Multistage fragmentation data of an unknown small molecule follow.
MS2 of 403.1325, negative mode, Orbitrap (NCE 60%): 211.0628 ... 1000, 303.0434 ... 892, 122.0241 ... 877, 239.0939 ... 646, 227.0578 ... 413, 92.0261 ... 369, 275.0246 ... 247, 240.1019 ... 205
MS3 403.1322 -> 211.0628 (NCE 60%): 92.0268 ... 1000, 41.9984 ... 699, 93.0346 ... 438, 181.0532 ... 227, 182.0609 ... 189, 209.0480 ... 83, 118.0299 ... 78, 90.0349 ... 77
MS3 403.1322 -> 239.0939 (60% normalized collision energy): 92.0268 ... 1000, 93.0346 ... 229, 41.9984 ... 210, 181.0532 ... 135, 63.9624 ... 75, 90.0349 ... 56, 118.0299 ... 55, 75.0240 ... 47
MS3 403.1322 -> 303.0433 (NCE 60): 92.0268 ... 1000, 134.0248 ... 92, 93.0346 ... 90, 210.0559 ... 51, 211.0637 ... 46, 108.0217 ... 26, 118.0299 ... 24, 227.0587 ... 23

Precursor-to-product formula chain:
C20H23N2O5S- -(C6H12O)-> C14H11N2O4S-
Adduct	[M-H]-
Formula	C20H24N2O5S
Smiles	C1CCC(CNS(=O)(=O)c2ccc(NC(=O)c3cccc(OCC)c3)cc2)O1
